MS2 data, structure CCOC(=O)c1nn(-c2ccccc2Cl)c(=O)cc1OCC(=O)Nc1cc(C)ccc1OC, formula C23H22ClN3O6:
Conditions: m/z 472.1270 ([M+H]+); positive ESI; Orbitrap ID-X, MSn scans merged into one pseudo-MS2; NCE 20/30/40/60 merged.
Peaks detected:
126.0105(38); 135.0679(19); 139.0058(38); 148.0756(20) = C9H10NO+; 150.0913(29) = C9H12NO+; 178.0863(40) = C10H12NO2+; 267.0169(19) = C11H8ClN2O4+; 295.0484(30) = C13H12ClN2O4+; 309.0639(17) = C14H14ClN2O4+; 398.0901(35) = C20H17ClN3O4+; 426.0852(100) = C21H17ClN3O5+; 472.1268(17) = C23H23ClN3O6+
